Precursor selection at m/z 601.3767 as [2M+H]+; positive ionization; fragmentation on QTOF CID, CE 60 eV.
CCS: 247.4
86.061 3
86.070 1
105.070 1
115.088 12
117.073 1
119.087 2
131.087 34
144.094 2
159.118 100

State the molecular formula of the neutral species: C18H24N2O2
Total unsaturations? 8
Best-matching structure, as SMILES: Cc1cc(C)cc(C2(C(=O)N3CCNC(=O)CC3)CCC2)c1
